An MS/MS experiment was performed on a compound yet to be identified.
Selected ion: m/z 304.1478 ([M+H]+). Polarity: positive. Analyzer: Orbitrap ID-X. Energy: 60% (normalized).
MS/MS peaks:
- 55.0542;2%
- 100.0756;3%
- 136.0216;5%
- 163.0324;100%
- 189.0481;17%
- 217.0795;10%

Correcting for [M+H]+, the parent compound comes out at 304.1478 - 1.0073 = 303.1405 Da.
Tolerance 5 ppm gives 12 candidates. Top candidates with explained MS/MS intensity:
C16H21N3OS 0.0 ppm, 100%
C10H20F3N3O4 -0.2 ppm, 96%
C15H23ClFNO2 +1.3 ppm, 96%
C11H24F2NO4P -1.9 ppm, 11%
C10H20F3N3O4 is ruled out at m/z 136.0216, a fragment that C16H21N3OS explains as C7H6NS+.
Chosen: C16H21N3OS. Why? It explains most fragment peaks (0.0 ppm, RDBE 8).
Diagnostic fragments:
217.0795 C12H13N2S+, loss of C4H9NO
189.0481 C10H9N2S+, loss of C6H13NO
163.0324 C8H7N2S+, loss of C8H15NO
136.0216 C7H6NS+, loss of C9H16N2O
100.0756 C5H10NO+, loss of C11H12N2S
Bond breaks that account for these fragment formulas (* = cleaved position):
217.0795 *C1CCN(c2nc3ccccc3s2)CC1
136.0216 *c1nc2ccccc2s1
100.0756 *C(*)N1CCC(O)C1
Formula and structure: C16H21N3OS; OC1CCN(C2CCN(c3nc4ccccc4s3)CC2)C1
Note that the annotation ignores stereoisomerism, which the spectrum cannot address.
